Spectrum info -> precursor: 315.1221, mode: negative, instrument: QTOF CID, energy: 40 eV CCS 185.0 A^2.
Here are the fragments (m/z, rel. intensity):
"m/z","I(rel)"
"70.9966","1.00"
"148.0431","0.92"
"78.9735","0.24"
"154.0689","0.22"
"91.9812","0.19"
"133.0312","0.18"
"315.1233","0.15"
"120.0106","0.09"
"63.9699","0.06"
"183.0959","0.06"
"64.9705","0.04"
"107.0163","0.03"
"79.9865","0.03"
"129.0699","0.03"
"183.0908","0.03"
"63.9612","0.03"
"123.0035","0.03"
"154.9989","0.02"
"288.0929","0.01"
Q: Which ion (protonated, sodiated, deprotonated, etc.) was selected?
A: [M-H]-
Q: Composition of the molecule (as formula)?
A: C14H24N2O2S2
Q: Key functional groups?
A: sulfonamide, thiazole
Q: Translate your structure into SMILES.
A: CC(C)(C)c1nc(CCNS(=O)(=O)CC2CCC2)cs1
